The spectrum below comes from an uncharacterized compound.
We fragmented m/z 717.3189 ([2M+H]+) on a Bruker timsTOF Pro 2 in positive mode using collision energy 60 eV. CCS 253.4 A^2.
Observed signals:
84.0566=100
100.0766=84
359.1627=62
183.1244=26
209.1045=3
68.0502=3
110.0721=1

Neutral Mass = 358.1554
Precursor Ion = C34H39F2N12O4+
Fragments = 359.1627 C17H20FN6O2+; 183.1244 C8H15N4O+; 100.0766 C5H10NO+; 84.0566 C3H6N3+; 68.0502 C4H6N+
Formula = C17H19FN6O2
Rdbe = 11
Groups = methoxy, nitrile, urea, benzene ring, pyrrolidine, aryl fluoride
Smiles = COC1CC(c2nncn2C)N(C(=O)NCc2ccc(C#N)c(F)c2)C1
